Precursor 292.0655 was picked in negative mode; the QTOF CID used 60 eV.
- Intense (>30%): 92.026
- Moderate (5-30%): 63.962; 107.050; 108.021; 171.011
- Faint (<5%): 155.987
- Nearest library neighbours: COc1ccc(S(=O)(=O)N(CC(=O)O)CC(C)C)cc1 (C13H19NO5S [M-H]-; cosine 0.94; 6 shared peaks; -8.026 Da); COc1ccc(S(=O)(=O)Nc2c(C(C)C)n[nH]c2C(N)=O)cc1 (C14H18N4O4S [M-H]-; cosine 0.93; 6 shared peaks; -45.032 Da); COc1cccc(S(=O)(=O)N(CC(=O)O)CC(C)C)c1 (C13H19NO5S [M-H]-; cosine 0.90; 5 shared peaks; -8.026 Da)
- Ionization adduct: [M-H]-
- Exact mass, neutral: 293.0722
- Which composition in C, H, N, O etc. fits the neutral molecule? C14H15NO4S
- Give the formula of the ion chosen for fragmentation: C14H14NO4S-
- Label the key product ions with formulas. 107.050 C7H7O-; 92.026 C6H4O-; 63.962 O2S-
- What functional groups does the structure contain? phenol; methoxy; aniline nitrogen; sulfonamide; benzene ring
- Give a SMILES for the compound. COc1ccc(S(=O)(=O)Nc2ccc(C)cc2O)cc1
